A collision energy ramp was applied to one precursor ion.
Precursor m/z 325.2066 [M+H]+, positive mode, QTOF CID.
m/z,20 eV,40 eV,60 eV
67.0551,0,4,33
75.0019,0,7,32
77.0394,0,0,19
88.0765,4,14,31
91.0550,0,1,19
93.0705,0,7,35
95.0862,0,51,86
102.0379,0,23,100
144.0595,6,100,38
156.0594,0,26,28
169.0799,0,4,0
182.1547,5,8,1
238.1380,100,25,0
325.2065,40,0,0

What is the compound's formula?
C16H28N4OS
2D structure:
c1(NCC2(N3CCOCC3)CCCCC2)nc(C(C)C)ns1
